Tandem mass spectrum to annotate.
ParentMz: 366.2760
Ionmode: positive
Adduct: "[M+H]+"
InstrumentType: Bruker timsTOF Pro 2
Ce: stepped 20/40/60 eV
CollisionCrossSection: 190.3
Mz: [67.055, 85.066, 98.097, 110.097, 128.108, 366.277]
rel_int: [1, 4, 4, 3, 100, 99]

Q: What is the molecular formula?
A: C20H35N3O3
Q: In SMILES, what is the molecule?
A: CC1CN(CC(=O)N2CCC(C(=O)N3CCCCCC3)CC2)CC1CO
